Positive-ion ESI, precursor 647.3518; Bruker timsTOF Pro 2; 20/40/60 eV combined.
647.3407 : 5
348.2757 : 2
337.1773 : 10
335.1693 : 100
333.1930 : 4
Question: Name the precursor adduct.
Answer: [2M+Na]+
Question: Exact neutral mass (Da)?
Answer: 312.1811
Question: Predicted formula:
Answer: C15H20N8
Question: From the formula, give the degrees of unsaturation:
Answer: 10
